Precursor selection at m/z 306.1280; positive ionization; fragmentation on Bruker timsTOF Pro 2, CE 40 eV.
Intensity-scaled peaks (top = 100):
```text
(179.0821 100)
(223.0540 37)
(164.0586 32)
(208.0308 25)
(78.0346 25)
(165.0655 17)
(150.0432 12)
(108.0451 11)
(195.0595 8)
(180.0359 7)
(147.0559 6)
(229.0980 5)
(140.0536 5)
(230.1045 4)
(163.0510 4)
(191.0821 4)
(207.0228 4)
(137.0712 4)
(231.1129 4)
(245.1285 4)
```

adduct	[M+H]+
precursor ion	C15H20N3O2S+
formula	C15H19N3O2S
smiles	COc1cccnc1N(C)C(=O)c1scnc1C(C)(C)C
name	4-tert-butyl-N-(3-methoxypyridin-2-yl)-N-methyl-1,3-thiazole-5-carboxamide
